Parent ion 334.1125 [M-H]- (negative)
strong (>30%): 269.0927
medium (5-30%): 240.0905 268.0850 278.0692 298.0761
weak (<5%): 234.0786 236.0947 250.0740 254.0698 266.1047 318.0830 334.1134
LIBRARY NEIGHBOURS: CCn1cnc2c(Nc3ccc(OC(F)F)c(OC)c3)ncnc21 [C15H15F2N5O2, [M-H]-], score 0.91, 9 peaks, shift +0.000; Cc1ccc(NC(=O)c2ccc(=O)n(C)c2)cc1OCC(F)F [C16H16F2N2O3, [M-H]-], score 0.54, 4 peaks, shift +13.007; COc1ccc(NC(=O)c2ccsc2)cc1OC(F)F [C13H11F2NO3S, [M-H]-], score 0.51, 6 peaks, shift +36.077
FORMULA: C15H15F2N5O2
FRAGMENTS: 278.0692 C14H8N5O2-, 269.0927 C13H11N5O2-, 268.0850 C13H10N5O2-
GROUPS: methoxy; aniline nitrogen; benzene ring; pyrazole; pyrimidine
SMILES: COc1cc(Nc2nc(C)nc3c2cnn3C)ccc1OC(F)F
NAME: N-[4-(difluoromethoxy)-3-methoxyphenyl]-1,6-dimethyl-1H-pyrazolo[3,4-d]pyrimidin-4-amine
INSTRUMENT: Bruker timsTOF Pro 2
COLLISION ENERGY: 40 eV
CCS: 177.8
